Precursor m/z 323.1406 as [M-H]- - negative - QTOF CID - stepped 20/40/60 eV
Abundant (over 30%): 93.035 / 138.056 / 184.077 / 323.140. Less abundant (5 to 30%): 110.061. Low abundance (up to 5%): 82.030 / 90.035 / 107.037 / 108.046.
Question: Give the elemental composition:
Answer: C19H20N2O3
Question: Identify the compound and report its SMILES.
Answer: O=C(CCC1CCC(=O)N1)Nc1cccc(Oc2ccccc2)c1
